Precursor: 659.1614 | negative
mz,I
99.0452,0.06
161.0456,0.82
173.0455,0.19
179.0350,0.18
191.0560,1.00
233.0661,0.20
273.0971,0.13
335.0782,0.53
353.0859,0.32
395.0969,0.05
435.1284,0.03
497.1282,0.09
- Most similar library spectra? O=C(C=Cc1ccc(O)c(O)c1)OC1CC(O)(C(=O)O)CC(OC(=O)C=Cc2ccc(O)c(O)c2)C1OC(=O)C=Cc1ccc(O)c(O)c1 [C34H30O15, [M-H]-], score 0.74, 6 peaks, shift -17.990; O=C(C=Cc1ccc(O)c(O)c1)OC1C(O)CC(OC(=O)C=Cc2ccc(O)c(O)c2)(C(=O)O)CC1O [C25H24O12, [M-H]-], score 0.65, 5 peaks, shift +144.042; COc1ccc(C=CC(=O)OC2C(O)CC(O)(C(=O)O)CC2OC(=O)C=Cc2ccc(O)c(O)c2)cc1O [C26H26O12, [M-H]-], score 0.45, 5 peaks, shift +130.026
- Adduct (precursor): [M-H]-
- what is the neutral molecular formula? C31H32O16
- What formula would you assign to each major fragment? 497.1282 C22H25O13-, 335.0782 C16H15O8-, 273.0971 C12H17O7-, 233.0661 C9H13O7-, 191.0560 C7H11O6-, 179.0350 C9H7O4-, 173.0455 C7H9O5-, 161.0456 C6H9O5-
- What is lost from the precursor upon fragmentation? C9H6O3 (a caffeoyl unit) to 497.1282
- Which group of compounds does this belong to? Organic acids and derivatives > Carboxylic acids and derivatives > Pentacarboxylic acids and derivatives
- Structure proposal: CC(O)(CC(=O)O)CC(=O)OC1C(OC(=O)C=Cc2ccc(O)c(O)c2)CC(O)(C(=O)O)CC1OC(=O)C=Cc1ccc(O)c(O)c1
- Which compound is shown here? 4-O-(4-Carboxy-3-hydroxy-3-methylbutanoyl)-3,5-di-O-caffeoylquinic acid
- Instrument: Orbitrap ID-X
- Collision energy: NCE 30
